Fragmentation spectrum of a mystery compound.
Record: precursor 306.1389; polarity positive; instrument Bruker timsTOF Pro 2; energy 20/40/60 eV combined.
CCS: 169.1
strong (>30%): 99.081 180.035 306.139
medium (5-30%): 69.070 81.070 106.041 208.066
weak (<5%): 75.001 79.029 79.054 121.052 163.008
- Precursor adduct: [M+H]+
- Determine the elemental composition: C14H19N5OS
- SMILES: CCn1c(SCC2CCOCC2)nnc1-c1cnccn1
- What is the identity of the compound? 2-(4-ethyl-5-{[(oxan-4-yl)methyl]sulfanyl}-4H-1,2,4-triazol-3-yl)pyrazine
